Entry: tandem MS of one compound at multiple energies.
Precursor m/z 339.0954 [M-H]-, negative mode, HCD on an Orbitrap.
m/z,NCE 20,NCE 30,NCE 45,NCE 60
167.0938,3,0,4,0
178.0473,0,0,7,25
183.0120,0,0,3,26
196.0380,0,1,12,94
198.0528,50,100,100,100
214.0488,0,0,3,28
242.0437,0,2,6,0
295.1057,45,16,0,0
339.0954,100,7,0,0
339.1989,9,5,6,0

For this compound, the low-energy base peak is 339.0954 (C16H14F3N2O3-) and the high-energy base peak is 198.0528 (C10H7F3N-).
FORMULA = C16H15F3N2O3
SMILES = Cn1c(C(=O)N2CCC(C(=O)O)C2)cc2cc(C(F)(F)F)ccc21
